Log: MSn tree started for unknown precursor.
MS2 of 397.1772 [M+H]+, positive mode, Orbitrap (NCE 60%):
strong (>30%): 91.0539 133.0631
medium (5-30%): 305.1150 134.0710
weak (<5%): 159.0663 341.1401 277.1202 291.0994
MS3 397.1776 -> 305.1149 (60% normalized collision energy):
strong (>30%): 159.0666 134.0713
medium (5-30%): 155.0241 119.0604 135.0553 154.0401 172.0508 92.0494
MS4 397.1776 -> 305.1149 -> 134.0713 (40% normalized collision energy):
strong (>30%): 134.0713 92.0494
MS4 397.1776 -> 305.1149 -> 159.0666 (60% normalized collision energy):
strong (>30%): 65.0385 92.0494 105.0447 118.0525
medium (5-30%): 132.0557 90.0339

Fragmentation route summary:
C23H21N6O+ -(C7H8)-> C16H13N6O+ -(C9H5N3O)-> C7H8N3+
Top-ranked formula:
C23H20N6O
Candidate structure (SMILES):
COc1cccc2c(NCc3ccccc3)nc(-n3c(N)nc4ccccc43)nc12
